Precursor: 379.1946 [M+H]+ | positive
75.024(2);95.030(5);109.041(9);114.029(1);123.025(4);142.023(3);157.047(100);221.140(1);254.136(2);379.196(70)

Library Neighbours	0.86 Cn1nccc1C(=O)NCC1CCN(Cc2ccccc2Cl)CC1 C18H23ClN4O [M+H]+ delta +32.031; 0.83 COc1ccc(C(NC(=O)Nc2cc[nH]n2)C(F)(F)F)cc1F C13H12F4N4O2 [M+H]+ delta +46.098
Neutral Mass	378.1867
Candidate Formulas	C12H24F2N10S (-0.3 ppm), C21H28ClFN2O (-0.3 ppm), C19H24F2N4O2 (+1.6 ppm), C17H26N6O2S (+9.3 ppm); 71 CHNOPSFCl formulas within 10 ppm
Formula	C19H24F2N4O2
Smiles	c1nn(C)cc1C(=O)NCC1CCN(Cc2cc(F)c(OC)c(F)c2)CC1
Name	N-({1-[(3,5-difluoro-4-methoxyphenyl)methyl]piperidin-4-yl}methyl)-1-methyl-1H-pyrazole-4-carboxamide
Instrument	Bruker timsTOF Pro 2
Collision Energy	stepped 20/40/60 eV
Ccs	189.3
